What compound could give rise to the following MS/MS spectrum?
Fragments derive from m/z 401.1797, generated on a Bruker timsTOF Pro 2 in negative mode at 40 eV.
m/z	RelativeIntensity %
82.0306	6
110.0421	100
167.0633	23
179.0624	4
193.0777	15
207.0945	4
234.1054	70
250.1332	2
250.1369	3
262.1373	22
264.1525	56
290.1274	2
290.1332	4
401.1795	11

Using [M-H]-, the arithmetic 401.1797 + 1.0073 gives 402.1870 Da for M.
Mass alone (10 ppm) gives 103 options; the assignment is C21H24F2N4O2, error +0.6 ppm, RDBE 11.
How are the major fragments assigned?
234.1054 C12H13FN3O-, loss of C9H10FNO
179.0624 C9H8FN2O-, loss of C12H15FN2O
The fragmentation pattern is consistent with O=C(CN1CCCN(CC(=O)Nc2ccc(F)cc2)CC1)Nc1ccc(F)cc1, formula C21H24F2N4O2.
